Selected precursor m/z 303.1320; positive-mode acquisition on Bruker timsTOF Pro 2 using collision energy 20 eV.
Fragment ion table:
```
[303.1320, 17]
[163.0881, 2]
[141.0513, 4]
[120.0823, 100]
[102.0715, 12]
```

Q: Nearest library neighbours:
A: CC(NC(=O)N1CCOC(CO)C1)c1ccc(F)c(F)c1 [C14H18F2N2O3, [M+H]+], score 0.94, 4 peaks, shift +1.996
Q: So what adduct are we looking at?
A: [M+H]+
Q: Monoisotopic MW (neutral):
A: 302.1242
Q: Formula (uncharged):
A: C14H17F3N2O2
Q: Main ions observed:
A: 141.0513 C8H7F2+, 120.0823 C5H11FNO+, 102.0715 C5H9FN+
Q: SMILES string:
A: CC(NC(=O)N1CC(F)CC1CO)c1ccc(F)cc1F
Q: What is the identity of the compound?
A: N-[(1R)-1-(2,4-difluorophenyl)ethyl]-4-fluoro-2-(hydroxymethyl)pyrrolidine-1-carboxamide
